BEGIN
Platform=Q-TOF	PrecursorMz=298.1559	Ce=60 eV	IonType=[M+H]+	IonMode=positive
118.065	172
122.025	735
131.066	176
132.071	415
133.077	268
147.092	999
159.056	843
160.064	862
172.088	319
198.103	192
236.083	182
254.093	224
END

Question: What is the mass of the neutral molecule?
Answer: 297.1477
Question: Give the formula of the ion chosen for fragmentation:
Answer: C17H20N3O2+
Question: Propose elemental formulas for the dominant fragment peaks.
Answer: 160.064 C9H8N2O+, 159.056 C9H7N2O+, 147.092 C9H11N2+
Question: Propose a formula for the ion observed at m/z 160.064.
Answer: C9H8N2O+
Question: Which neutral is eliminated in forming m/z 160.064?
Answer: C8H12NO
Question: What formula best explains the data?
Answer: C17H19N3O2
Question: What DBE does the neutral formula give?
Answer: 10
Question: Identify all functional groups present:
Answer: amide; aniline nitrogen; benzene ring
Question: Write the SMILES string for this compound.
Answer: CN1CCc2ccc(NC(=O)c3coc(C4CCC4)n3)cc21
